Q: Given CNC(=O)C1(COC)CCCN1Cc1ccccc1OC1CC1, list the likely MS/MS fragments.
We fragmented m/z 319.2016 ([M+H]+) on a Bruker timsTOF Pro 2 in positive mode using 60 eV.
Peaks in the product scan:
Big peaks (> 30 %): 91.054 [C7H7+]; 107.049 [C7H7O+]
Mid-size peaks (5–30 %): 132.058 [C9H8O+]; 77.039 [C6H5+]; 131.050 [C9H7O+]; 128.063 [C10H8+]; 79.054 [C6H7+]; 103.054 [C8H7+]; 127.055 [C10H7+]; 104.062 [C8H8+]; 115.055 [C9H7+]
Small peaks (≤ 5 %): 117.070 [C9H9+]
Collision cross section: 173.3
